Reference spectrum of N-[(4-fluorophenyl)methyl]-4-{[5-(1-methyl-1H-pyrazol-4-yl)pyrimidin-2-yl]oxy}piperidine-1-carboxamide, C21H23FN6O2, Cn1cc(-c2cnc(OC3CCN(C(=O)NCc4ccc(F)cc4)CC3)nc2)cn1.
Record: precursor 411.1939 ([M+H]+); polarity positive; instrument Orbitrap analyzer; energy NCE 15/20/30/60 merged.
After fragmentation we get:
55.0540=6 = C4H7+
56.0493=6 = C3H6N+
67.0539=3 = C5H7+
82.0650=3 = C5H8N+
84.0806=56 = C5H10N+
109.0447=5 = C7H6F+
110.0599=4 = C6H8NO+
177.0772=37 = C8H9N4O+
235.1243=100 = C13H16FN2O+
411.1934=5 = C21H24FN6O2+
